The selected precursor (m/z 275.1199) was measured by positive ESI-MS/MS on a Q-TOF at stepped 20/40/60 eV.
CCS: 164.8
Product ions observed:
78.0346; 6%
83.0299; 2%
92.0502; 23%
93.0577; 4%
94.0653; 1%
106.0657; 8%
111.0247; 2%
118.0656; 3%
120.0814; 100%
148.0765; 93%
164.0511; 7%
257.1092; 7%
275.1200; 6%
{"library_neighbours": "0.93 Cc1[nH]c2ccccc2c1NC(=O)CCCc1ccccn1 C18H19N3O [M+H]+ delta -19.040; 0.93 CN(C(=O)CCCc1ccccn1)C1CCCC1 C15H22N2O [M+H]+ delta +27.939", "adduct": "[M+H]+", "neutral_mass": "274.1118", "formula": "C15H15FN2O2", "fragments": "257.1092 C15H14FN2O+, 164.0511 C9H7FNO+, 93.0577 C6H7N+", "smiles": "O=C(CCCc1ccccn1)Nc1cc(F)ccc1O", "name": "N-(5-fluoro-2-hydroxyphenyl)-4-(pyridin-2-yl)butanamide"}
